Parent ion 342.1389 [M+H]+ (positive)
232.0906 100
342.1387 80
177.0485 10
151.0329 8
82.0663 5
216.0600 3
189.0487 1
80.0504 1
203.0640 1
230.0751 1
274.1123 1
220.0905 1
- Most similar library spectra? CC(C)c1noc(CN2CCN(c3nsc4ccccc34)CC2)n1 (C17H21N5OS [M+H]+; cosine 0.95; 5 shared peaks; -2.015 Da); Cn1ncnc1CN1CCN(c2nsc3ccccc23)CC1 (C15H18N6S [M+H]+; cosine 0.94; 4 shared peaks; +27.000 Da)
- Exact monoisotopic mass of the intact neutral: 341.1310
- Formula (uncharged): C17H19N5OS
- Which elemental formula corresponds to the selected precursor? C17H20N5OS+
- Formula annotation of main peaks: 232.0906 C12H14N3S+; 216.0600 C11H10N3S+; 177.0485 C9H9N2S+; 151.0329 C7H7N2S+; 82.0663 C5H8N+
- Detected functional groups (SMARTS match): tertiary amine; benzene ring; piperazine; thiazole
- Please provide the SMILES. c1ccc2sc(N3CCN(Cc4noc(C5CC5)n4)CC3)nc2c1
- Which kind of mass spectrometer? Bruker timsTOF Pro 2
- CE: 20 eV
- CCS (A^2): 187.2
